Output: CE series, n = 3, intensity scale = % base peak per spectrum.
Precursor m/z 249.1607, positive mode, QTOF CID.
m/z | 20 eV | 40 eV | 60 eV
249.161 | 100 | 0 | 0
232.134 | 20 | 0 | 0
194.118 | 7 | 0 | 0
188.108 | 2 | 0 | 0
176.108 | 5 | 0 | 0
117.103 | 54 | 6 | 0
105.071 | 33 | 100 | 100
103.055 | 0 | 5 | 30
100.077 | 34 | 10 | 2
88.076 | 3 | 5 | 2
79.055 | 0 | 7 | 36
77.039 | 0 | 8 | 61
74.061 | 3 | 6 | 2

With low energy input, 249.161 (C14H21N2O2+) is the prominent product ion; with high energy input, 105.071 (C8H9+) is.
Question: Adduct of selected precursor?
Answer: [M+H]+
Question: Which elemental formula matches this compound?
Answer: C14H20N2O2
Question: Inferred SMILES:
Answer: Cc1cccc(CC(=O)N2CCOC(CN)C2)c1
Question: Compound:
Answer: 1-[2-(aminomethyl)morpholin-4-yl]-2-(3-methylphenyl)ethan-1-one
